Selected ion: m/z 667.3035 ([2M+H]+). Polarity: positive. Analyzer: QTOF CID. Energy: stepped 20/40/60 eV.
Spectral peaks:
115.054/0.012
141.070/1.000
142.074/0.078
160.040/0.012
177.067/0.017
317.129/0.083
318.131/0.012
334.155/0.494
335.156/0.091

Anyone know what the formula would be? C20H19N3O2
Main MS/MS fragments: 334.155 C20H20N3O2+, 317.129 C20H17N2O2+, 141.070 C11H9+
Which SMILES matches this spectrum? NC(=O)c1cccc(CNC(=O)NCc2ccc3ccccc3c2)c1
